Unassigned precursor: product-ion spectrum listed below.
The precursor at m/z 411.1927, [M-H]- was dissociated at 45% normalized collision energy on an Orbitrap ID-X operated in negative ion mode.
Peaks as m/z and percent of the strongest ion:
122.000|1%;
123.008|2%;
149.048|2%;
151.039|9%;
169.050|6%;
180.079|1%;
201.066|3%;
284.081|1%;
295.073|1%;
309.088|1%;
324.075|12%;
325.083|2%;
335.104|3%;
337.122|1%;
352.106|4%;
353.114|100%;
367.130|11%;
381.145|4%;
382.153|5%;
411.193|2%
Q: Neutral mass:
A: 412.1998
Q: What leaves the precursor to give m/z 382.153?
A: C2H5
Q: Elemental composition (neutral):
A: C23H28N2O5
Q: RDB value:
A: 11
Q: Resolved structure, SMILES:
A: CCOc1cc(C(=O)Nc2cccc(N3CCCC3=O)c2)cc(OCC)c1OCC
Q: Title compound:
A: 3,4,5-triethoxy-N-[3-(2-oxopyrrolidin-1-yl)phenyl]benzamide
